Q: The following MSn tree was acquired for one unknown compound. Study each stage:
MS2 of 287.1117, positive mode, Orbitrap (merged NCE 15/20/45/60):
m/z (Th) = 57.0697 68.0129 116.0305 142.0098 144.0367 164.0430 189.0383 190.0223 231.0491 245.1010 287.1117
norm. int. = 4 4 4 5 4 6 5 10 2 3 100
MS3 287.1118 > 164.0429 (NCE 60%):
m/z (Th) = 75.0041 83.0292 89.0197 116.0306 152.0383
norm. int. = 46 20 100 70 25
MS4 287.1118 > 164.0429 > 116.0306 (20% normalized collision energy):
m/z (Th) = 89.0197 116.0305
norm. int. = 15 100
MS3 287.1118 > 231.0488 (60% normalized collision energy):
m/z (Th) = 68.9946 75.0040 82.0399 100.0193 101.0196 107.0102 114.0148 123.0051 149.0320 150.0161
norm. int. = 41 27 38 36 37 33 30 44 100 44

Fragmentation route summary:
C12H14F3N4O+ -(C7H9NO)-> C5H5F3N3+ -(FHN2)-> C5H4F2N+
C12H14F3N4O+ -(C4H8)-> C8H6F3N4O+
Adduct	[M+H]+
Formula	C12H13F3N4O
Smiles	CCC(C)C1=NN(c2ccc(C(F)(F)F)nn2)C(=O)C1
